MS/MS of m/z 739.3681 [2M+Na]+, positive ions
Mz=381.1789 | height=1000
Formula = C20H26N2O4
Precursor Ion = C40H52N4NaO8+
Fragments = 381.1789 C20H26N2NaO4+
Instrument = Bruker timsTOF Pro 2
Collision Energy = 40 eV
Ccs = 268.2
